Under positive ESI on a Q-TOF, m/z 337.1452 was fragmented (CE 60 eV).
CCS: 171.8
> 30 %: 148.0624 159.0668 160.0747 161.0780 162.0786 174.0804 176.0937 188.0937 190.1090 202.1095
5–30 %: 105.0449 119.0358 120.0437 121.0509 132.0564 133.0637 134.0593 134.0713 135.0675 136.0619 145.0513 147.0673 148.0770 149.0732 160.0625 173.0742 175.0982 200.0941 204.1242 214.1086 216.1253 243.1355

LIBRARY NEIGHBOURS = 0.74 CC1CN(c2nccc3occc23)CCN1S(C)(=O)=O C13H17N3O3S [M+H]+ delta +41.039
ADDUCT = [M+H]+
NEUTRAL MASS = 336.1368
CANDIDATE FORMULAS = C8H19F3N6O5 (+3.0 ppm), C14H20N6O2S (+3.2 ppm), C10H20N6O7 (-4.2 ppm), C18H24O4S (-4.8 ppm), C11H24N6O2S2 (-6.8 ppm); 62 CHNOPSFCl formulas within 10 ppm
FORMULA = C14H20N6O2S
GROUPS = sulfonamide; piperazine; imidazole; pyrimidine
SMILES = n1cnc(N2CCN(S(C)(=O)=O)C(C)C2)c2ncn(C3CC3)c12
